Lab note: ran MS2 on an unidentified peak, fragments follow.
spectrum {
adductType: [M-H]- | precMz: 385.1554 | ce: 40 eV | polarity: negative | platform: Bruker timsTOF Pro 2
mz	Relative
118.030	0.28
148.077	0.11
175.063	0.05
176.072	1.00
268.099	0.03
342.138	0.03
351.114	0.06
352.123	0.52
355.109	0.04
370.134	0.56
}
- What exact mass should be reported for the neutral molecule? 386.1630
- Precursor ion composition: C24H21N2O3-
- Fragmentation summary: 370.134 C23H18N2O3-, 352.123 C23H16N2O2-, 176.072 C10H10NO2-
- Assignment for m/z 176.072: C10H10NO2-
- Characteristic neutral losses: CH3 (a methyl radical) to 370.134
- What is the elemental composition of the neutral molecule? C24H22N2O3
- In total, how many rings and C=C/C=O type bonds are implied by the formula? 15
- Annotated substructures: amide; methoxy; nitrile; benzene ring
- What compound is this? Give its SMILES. COc1cc(C)c(NC(=O)c2cccc(Oc3ccc(C#N)cc3)c2)c(C)c1C
